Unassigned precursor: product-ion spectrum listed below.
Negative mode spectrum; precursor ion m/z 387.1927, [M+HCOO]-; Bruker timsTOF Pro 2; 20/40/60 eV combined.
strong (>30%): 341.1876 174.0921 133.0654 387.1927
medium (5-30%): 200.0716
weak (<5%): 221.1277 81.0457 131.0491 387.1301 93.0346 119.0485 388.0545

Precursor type [M+HCOO]-; M(neutral) = 387.1927 - 44.9982 = 342.1945 Da.
Taking C20H26N2O3 from the 38 candidates at 10 ppm (+0.5 ppm error, RDBE 9).
Candidate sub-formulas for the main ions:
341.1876 C20H25N2O3-, loss of formic acid from the adduct (CH2O2)
200.0716 C12H10NO2-, loss of C9H17NO3
174.0921 C11H12NO-, loss of C10H15NO4
133.0654 C9H9O-, loss of C12H18N2O4
81.0457 C4H5N2-, loss of C17H22O5
Substructures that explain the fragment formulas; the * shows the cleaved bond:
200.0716 *C(=O)NC(C)c1oc2ccccc2c1C
174.0921 *NC(C)c1oc2ccccc2c1C
133.0654 *c1oc2ccccc2c1C
Our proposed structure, Cc1c(C(C)NC(=O)NC2CCCC3OCCC23)oc2ccccc12, matches the formula C20H26N2O3.
